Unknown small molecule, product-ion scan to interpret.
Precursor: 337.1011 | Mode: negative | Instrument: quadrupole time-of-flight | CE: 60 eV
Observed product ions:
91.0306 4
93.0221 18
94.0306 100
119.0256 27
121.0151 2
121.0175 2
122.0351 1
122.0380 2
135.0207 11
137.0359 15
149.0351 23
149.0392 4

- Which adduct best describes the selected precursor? [M-H]-
- Neutral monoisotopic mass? 338.1078
- What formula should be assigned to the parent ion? C16H15F2N2O4-
- For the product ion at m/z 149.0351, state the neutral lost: C9H10F2O2
- what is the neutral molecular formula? C16H16F2N2O4
- SMILES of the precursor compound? COc1cc(CCNC(=O)c2ccc(=O)[nH]c2)ccc1OC(F)F
- What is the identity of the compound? N-{2-[4-(difluoromethoxy)-3-methoxyphenyl]ethyl}-6-oxo-1,6-dihydropyridine-3-carboxamide
